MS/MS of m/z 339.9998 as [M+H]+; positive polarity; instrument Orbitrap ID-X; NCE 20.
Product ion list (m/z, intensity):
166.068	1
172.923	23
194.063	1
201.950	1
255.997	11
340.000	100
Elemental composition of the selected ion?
C14H15BrNO2S+
m/z 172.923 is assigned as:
C5H2BrO2+
Suggest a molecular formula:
C14H14BrNO2S
Rings/DBs:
8
What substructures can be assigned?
amide, piperidine, furan, thiophene, aryl bromide
Annotation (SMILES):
O=C(c1ccc(Br)o1)N1CCC(c2cccs2)CC1
